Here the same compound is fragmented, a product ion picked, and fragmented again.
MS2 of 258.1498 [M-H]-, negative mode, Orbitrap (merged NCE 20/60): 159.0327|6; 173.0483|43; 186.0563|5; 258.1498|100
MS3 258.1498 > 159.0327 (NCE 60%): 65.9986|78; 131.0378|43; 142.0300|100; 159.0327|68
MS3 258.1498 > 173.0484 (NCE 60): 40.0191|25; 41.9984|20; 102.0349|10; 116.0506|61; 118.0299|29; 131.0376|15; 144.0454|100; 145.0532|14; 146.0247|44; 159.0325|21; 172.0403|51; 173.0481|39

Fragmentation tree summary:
C16H20NO2- -(C7H15)-> C9H5NO2-
C16H20NO2- -(C6H13)-> C10H7NO2-
{"formula": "C16H21NO2", "name": "2-HEPTYL-3-HYDROXY-4-QUINOLONE", "smiles": "CCCCCCCc1[nH]c2ccccc2c(=O)c1O"}
